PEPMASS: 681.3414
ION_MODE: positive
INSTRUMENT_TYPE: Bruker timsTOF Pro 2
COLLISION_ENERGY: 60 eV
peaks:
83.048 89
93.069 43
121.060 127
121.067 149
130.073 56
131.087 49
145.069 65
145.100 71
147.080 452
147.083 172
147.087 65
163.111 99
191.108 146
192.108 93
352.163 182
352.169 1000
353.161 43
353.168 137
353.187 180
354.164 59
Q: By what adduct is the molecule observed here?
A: [2M+Na]+
Q: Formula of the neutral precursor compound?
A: C15H27N3O3S
Q: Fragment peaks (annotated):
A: 83.048 C5H7O+
Q: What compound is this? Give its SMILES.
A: C=CC1CCN(C(=O)NCC2CCN(S(C)(=O)=O)CC2)CC1
